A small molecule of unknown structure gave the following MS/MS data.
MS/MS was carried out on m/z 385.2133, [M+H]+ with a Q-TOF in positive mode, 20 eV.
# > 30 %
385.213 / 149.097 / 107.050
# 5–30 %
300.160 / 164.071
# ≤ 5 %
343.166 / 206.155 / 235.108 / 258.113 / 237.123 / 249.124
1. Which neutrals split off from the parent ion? C3H6 (propene) to 343.166
2. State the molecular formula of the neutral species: C22H28N2O4
3. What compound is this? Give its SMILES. CCN(CC(=O)Nc1ccc2c(c1)OCCO2)Cc1ccccc1OC(C)C
